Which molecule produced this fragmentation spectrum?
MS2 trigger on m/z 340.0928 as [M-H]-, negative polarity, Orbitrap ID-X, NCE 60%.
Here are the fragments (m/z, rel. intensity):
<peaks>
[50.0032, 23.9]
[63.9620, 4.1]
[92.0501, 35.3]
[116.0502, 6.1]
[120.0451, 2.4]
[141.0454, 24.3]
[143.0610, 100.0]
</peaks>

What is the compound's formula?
C15H17F2N3O2S
2D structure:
O=S(=O)(NC1CCC(F)(F)CC1)c1cnn(-c2ccccc2)c1
